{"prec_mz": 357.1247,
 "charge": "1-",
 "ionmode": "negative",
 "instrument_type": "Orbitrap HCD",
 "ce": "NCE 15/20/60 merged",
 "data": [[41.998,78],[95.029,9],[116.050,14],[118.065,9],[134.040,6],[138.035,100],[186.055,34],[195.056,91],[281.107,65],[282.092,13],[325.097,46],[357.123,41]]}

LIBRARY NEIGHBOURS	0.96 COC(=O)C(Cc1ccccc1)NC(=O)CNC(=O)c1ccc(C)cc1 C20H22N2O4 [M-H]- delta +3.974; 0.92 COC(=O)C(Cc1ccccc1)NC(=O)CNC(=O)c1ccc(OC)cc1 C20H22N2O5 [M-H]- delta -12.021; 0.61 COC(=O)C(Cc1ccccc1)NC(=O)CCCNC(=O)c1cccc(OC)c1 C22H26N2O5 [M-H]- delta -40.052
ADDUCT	[M-H]-
NEUTRAL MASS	358.1329
CANDIDATE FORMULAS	C19H22ClF3O (+2.4 ppm), C19H19FN2O4 (-2.5 ppm), C17H19ClN6O (+3.0 ppm), C17H18F4N2O2 (+4.3 ppm); 48 CHNOPSFCl formulas within 5 ppm
FORMULA	C19H19FN2O4
PRECURSOR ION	C19H18FN2O4-
FRAGMENTS	325.097 C18H14FN2O3-; 282.092 C17H13FNO2-; 281.107 C17H14FN2O-; 186.055 C11H8NO2-; 118.065 C8H8N-; 116.050 C8H6N-; 95.029 C6H4F-; 41.998 CNO-
NEUTRAL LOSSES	CH4O (methanol) to 325.097
GROUPS	ester, amide, methoxy, benzene ring, aryl fluoride
SMILES	COC(=O)C(Cc1ccccc1)NC(=O)CNC(=O)c1ccc(F)cc1
